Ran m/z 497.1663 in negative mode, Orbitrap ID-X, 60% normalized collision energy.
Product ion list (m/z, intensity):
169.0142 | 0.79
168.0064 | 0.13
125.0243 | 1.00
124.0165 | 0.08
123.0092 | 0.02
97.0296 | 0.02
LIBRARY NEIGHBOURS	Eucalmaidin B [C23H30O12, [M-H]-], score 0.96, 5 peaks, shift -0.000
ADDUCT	[M-H]-
CANDIDATE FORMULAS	C23H30O12 (-0.3 ppm), C26H31N2O4PS (-1.3 ppm), C19H32ClF5N2O3S (-1.3 ppm), C24H32Cl2F4O2 (+4.1 ppm); 198 CHNOPSFCl formulas within 5 ppm
FORMULA	C23H30O12
DIAGNOSTIC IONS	169.0142 = gallate
CLASS	Tannins / Hydrolyzable tannins
NP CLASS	Shikimates and Phenylpropanoids > Phenolic acids (C6-C1) > Gallotannins
SMILES	CC(C)(O)C1CC=C(C(=O)OCC2OC(Oc3cc(C(=O)O)cc(O)c3O)C(O)C(O)C2O)CC1
NAME	cypellocarpin A
MAIN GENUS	Eucalyptus
